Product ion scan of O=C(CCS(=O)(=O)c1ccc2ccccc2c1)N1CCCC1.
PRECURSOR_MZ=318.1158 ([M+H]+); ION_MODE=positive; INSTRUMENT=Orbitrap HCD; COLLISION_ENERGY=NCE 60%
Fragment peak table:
strong (>30%): 72.0804 [C4H10N+] 126.0910 [C7H12NO+] 147.0261 [C9H7S+] 175.0213 [C10H7OS+]
medium (5-30%): 55.0176 [C3H3O+] 70.0648 [C4H8N+]
weak (<5%): 55.0540 [C4H7+] 98.0596 [C5H8NO+] 98.0960 [C6H12N+] 131.0489
